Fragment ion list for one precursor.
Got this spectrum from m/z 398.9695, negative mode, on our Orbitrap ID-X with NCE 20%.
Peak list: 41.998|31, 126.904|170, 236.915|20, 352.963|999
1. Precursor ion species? [M+HCOO]-
2. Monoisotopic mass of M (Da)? 353.9713
3. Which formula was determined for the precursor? C10H12IN2O7-
4. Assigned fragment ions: 352.963 C9H10IN2O5-, 41.998 CNO-
5. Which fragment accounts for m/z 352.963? C9H10IN2O5-
6. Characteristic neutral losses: CH2O2 (formic acid from the adduct) to 352.963
7. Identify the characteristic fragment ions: 41.998 = cyanate
8. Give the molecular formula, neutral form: C9H11IN2O5
9. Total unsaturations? 5
10. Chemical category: Pyrimidine 2-deoxyribonucleosides
11. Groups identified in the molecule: alcohol; pyrimidine
12. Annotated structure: O=c1[nH]c(=O)n(C2CC(O)C(CO)O2)cc1I
13. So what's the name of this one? idoxuridine
